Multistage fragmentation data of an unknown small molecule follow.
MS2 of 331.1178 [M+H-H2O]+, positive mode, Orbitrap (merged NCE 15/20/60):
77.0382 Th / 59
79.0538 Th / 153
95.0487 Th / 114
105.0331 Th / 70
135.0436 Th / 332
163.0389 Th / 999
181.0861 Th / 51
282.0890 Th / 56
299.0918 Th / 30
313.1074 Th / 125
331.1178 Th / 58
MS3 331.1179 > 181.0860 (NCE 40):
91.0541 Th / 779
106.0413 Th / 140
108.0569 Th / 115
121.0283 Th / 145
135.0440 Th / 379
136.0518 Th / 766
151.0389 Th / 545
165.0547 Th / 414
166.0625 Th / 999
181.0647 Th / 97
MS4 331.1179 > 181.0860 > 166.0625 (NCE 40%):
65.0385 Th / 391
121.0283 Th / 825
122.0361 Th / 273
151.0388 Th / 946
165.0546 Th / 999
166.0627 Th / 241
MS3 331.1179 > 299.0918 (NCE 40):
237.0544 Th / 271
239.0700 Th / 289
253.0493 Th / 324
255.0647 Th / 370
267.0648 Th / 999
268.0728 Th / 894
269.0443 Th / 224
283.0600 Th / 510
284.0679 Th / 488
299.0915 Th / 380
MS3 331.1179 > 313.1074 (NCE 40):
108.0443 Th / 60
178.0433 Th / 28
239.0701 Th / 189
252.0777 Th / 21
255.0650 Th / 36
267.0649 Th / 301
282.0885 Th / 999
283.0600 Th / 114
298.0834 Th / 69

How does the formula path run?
C18H19O6+ -(C8H6O3)-> C10H13O3+ -(CH3)-> C9H10O3+
C18H19O6+ -(CH4O)-> C17H15O5+
C18H19O6+ -(H2O)-> C18H17O5+
FORMULA: C18H20O7
SMILES: COc1cc(C(O)c2cc3c(cc2CO)OCO3)cc(OC)c1OC
NAME: [6-(hydroxymethyl)-1,3-benzodioxol-5-yl](3,4,5-trimethoxyphenyl)methanol
